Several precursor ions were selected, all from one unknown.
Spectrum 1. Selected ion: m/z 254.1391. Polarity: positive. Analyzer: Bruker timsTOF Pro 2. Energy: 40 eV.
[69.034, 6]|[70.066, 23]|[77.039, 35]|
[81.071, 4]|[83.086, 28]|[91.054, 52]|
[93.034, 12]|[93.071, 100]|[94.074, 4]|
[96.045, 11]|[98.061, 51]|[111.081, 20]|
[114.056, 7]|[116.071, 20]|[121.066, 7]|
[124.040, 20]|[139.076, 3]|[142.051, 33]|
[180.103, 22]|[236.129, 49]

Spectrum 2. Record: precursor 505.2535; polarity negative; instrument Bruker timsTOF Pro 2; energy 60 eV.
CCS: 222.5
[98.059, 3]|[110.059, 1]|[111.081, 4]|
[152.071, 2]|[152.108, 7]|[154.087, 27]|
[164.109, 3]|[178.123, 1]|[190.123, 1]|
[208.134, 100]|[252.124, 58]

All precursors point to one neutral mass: 253.1318 from 254.1391 as [M+H]+, 253.1304 from 505.2535 as [2M-H]-.
Which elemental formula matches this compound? C13H19NO4. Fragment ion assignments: from the [2M-H]- precursor, 252.124 C13H18NO4-; 208.134 C12H18NO2-; 154.087 C8H12NO2-; 152.108 C9H14NO-; 111.081 C7H11O-. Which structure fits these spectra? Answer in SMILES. C1CN(C(=O)C23CCCC2OCC3)CC1C(=O)O.
